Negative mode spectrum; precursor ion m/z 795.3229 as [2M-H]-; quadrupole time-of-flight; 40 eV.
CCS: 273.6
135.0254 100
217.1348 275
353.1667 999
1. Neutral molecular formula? C22H23FN2O4
2. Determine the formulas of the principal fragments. 353.1667 C21H22FN2O2-; 217.1348 C13H17N2O-; 135.0254 C8H4FO-
3. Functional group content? carboxylic acid, amide, benzene ring, piperidine, aryl fluoride
4. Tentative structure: O=C(NC(C(=O)O)c1ccccc1)C1CCCN(C(=O)Cc2ccc(F)cc2)C1
5. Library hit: (2R)-2-({1-[2-(4-fluorophenyl)acetyl]piperidin-3-yl}formamido)-2-phenylacetic acid
